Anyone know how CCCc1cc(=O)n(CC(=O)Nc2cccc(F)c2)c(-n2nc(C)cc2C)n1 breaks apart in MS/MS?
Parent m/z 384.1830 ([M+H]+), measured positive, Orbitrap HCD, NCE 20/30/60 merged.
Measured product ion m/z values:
97.0756 60% = C5H9N2+
109.0757 51% = C6H9N2+
137.0706 37% = C7H9N2O+
233.0720 20%
233.1397 67% = C12H17N4O+
245.1396 49% = C13H17N4O+
273.1346 56% = C14H17N4O2+
384.1827 100% = C20H23FN5O2+
